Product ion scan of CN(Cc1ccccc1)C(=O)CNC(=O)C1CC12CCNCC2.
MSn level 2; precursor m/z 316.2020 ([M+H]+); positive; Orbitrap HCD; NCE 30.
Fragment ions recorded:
tall (>30%): 91.0542 [C7H7+] 112.0757 [C6H10NO+] 122.0965 [C8H12N+] 138.0914 [C8H12NO+] 179.1181 [C10H15N2O+]
medium (5-30%): 56.0495 [C3H6N+] 109.0648 [C7H9O+] 110.0965 [C7H12N+] 120.0808 [C8H10N+] 167.1181 [C9H15N2O+] 195.1131 [C10H15N2O2+] 316.2025 [C18H26N3O2+]
